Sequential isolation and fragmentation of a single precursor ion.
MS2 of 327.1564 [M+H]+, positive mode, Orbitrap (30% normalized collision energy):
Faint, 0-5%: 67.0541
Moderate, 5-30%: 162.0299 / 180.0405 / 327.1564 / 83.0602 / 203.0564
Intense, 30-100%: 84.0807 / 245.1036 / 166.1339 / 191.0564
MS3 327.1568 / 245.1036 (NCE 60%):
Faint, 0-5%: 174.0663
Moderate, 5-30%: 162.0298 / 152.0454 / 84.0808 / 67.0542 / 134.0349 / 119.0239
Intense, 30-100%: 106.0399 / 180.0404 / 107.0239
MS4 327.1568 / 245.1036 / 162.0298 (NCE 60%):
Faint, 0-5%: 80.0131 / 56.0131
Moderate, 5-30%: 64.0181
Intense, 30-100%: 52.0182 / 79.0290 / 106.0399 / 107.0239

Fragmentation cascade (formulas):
C16H19N6O2+, minus C4H6N2 gives C12H13N4O2+, minus C5H9N gives C7H4N3O2+
Q: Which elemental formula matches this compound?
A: C16H18N6O2
Q: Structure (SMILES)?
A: Cc1cnn(C2CCN(C(=O)c3ccnc4[nH]c(=O)[nH]c34)CC2)c1
